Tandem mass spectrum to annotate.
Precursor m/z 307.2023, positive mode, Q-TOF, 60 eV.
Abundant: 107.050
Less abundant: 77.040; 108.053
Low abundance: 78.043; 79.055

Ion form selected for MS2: [M+H]+. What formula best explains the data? C17H26N2O3. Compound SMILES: CCOc1ccc(CN2CCN(C(CC)C(=O)O)CC2)cc1.
